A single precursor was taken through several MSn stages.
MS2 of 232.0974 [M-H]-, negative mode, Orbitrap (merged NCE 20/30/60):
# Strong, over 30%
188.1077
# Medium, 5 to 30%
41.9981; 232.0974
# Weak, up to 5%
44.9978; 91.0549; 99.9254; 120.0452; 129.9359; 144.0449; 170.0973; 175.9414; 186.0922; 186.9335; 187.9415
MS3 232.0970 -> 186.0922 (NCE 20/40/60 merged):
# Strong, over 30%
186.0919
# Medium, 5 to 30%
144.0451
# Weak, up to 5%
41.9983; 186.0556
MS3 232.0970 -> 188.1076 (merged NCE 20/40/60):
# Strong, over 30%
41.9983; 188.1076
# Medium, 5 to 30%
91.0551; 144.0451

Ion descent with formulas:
C13H14NO3- -(CH2O2)-> C12H12NO-
C13H14NO3- -(CO2)-> C12H14NO-
What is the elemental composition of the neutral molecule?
C13H15NO3
Biosynthetic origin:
Alkaloids > Pseudoalkaloids
Write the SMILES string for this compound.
CC(C)C(C(=O)O)N1Cc2ccccc2C1=O
Name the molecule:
(2R)-3-methyl-2-(1-oxo-2,3-dihydro-1H-isoindol-2-yl)butanoic acid
Detected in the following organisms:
Hericium erinaceus
